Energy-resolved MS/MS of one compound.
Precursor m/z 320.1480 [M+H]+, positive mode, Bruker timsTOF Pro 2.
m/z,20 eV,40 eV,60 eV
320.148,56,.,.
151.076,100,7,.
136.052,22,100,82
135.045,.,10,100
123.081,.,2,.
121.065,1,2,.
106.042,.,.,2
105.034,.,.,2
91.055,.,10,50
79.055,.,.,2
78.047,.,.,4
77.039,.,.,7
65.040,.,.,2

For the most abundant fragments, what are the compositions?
136.052 C8H8O2+, 135.045 C8H7O2+
Proposed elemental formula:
C15H20F3NO3
Structure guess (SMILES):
COc1cccc(CN2CCC(O)(C(F)(F)F)CC2)c1OC
